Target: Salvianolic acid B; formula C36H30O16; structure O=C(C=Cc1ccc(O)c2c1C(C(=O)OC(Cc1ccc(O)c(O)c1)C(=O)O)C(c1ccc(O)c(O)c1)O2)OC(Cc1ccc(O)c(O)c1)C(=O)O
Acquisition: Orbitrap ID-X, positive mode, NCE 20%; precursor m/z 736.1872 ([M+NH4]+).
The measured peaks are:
pico m/z 139.039, int. 3 C7H7O3+
pico m/z 181.050, int. 89 C9H9O4+
pico m/z 231.030, int. 10 C12H7O5+
pico m/z 295.061, int. 17 C17H11O5+
pico m/z 313.071, int. 4 C17H13O6+
pico m/z 323.056, int. 100 C18H11O6+
pico m/z 341.066, int. 10 C18H13O7+
pico m/z 345.135, int. 7
pico m/z 375.145, int. 6
pico m/z 411.072, int. 6 C21H15O9+
pico m/z 493.114, int. 6 C26H21O10+
pico m/z 521.108, int. 50 C27H21O11+
